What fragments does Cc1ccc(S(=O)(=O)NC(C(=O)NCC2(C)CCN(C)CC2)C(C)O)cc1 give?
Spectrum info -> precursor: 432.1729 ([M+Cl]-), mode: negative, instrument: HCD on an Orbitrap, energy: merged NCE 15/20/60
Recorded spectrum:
Large (over 30%):
155.0166 [C7H7O2S-],396.1958 [C19H30N3O4S-]
Medium (5 to 30%):
63.9619 [O2S-],89.0238,91.0548 [C7H7-]
Small (up to 5%):
107.0498 [C7H7O-]
